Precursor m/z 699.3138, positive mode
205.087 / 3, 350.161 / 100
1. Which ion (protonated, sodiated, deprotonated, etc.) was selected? [2M+H]+
2. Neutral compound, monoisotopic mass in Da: 349.1525
3. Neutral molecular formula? C18H23NO6
4. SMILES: O=C(O)CC1CN(C(=O)c2cccc(OCC3CCCO3)c2)CCO1
5. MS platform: Bruker timsTOF Pro 2
6. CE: 20 eV
7. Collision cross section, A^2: 262.3
